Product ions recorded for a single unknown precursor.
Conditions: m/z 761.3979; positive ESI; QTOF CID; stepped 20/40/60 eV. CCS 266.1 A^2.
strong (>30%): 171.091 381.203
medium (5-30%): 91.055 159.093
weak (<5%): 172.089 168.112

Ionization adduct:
[2M+H]+
Formula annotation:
C20H24N6O2
Which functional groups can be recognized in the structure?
urea; benzene ring; piperidine; pyrazole
Candidate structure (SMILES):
Cc1noc(C2CCCN(C(=O)NCc3cnn(Cc4ccccc4)c3)C2)n1
